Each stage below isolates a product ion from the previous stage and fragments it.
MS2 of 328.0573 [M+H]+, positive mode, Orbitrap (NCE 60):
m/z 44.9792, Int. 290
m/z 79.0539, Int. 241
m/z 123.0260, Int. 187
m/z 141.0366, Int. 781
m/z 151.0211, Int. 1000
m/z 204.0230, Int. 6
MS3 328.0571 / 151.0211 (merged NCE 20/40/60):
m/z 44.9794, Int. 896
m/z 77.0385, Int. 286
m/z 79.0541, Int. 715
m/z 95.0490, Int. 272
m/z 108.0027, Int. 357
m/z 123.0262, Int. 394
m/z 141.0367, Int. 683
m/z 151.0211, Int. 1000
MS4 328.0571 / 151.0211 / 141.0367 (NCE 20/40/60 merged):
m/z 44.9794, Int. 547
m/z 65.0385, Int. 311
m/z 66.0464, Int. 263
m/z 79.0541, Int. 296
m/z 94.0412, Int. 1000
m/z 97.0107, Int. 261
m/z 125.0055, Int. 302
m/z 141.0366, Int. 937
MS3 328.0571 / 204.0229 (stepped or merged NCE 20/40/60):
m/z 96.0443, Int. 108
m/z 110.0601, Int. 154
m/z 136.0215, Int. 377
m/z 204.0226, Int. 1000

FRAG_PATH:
C16H14N3OS2+, minus C8H7N3S gives C8H7OS+
C16H14N3OS2+, minus C7H8S gives C9H6N3OS+
Q: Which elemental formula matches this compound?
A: C16H13N3OS2
Q: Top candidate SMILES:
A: CSc1cccc(C(=O)Nc2nc(-c3ccccn3)cs2)c1
